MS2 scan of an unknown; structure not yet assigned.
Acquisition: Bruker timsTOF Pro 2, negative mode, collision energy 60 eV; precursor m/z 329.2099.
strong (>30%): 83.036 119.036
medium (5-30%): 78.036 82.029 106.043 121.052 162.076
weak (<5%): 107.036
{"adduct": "[M-H]-", "formula": "C17H26N6O", "groups": "amide; aniline nitrogen; pyrimidine", "smiles": "Cc1nc2ncnn2c(NC2CCCC(C(=O)NC(C)C)C2)c1C"}
